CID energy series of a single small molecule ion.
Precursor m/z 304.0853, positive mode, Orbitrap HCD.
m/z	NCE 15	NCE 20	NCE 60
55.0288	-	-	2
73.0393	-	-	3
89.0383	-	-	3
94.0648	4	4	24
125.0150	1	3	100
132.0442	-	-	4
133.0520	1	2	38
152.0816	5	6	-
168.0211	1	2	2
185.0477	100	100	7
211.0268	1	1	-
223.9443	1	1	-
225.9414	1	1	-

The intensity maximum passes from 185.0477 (C8H10ClN2O+) at low energy to 125.0150 (C7H6Cl+) at high energy.
What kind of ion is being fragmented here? [M+H]+
Which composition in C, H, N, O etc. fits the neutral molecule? C15H14ClN3O2
Annotated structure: O=C(Cc1ccccc1Cl)NNC(=O)Nc1ccccc1
